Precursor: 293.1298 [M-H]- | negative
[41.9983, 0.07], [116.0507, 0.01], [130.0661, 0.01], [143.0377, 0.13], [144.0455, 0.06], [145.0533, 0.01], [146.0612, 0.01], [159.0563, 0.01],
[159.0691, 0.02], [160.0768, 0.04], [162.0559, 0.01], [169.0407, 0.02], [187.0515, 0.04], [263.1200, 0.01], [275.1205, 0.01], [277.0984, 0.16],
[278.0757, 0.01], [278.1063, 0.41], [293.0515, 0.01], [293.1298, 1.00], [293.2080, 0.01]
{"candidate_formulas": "C9H20FN6O2P (+0.5 ppm), C18H18N2O2 (+0.8 ppm), C16H23O3P (-4.8 ppm); 13 CHNOPSFCl formulas within 5 ppm", "formula": "C18H18N2O2", "smiles": "CC1(C)C(=O)Nc2cc(C(=O)NCc3ccccc3)ccc21", "instrument": "Orbitrap ID-X, MSn scans merged into one pseudo-MS2", "collision_energy": "NCE 20/40/45/60 merged"}
